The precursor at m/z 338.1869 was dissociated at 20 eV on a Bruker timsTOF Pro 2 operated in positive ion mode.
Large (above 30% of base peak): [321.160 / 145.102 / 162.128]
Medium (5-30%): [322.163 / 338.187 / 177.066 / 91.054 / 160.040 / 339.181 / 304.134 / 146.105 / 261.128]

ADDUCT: [M+H]+
NEUTRAL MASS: 337.1790
FORMULA: C20H23N3O2
FRAGMENTS: 321.160 C20H21N2O2+; 304.134 C20H18NO2+; 177.066 C9H9N2O2+; 162.128 C11H16N+; 160.040 C9H6NO2+; 145.102 C11H13+; 91.054 C7H7+
NEUTRAL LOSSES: H3N (ammonia) to 321.160
SMILES: c1ccc(CNC(=O)NCC2(c3ccccc3)CCC2)cc1C(N)=O
NAME: 3-[({[(1-phenylcyclobutyl)methyl]carbamoyl}amino)methyl]benzamide
